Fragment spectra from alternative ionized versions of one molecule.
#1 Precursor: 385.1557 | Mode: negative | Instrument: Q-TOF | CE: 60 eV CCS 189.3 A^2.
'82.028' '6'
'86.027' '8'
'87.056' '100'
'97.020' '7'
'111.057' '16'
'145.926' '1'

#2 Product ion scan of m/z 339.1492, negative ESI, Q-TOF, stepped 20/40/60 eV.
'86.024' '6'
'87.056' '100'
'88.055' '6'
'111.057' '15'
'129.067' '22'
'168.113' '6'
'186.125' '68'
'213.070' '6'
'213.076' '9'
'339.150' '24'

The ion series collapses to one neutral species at 340.1575 from 385.1557 as [M+HCOO]-; 340.1565 from 339.1492 as [M-H]-.
Formula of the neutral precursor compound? C15H24N4O3S. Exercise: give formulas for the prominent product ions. from the [M-H]- precursor, 186.125 C8H16N3O2-, 168.113 C8H14N3O-, 129.067 C5H9N2O2-, 111.057 C5H7N2O-, 87.056 C3H7N2O-. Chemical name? 2-{[(carbamoylmethyl)(methyl)amino]methyl}-N-[(3-methylthiophen-2-yl)methyl]morpholine-4-carboxamide. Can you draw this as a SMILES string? Cc1ccsc1CNC(=O)N1CCOC(CN(C)CC(N)=O)C1.
